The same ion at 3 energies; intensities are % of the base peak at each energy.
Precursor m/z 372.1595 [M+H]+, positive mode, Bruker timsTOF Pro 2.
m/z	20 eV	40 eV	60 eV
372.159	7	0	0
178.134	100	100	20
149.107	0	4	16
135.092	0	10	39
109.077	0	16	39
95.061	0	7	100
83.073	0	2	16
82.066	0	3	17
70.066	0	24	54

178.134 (C10H16N3+) dominates at low energy and 95.061 (C5H7N2+) at high energy.
Main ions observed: 178.134 C10H16N3+, 149.107 C9H13N2+, 135.092 C8H11N2+, 109.077 C6H9N2+, 95.061 C5H7N2+, 83.073 C5H9N+, 82.066 C5H8N+, 70.066 C4H8N+. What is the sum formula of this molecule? C19H22ClN5O. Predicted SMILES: Cn1nccc1C1CCCN(CCc2nc(-c3ccc(Cl)cc3)no2)C1.
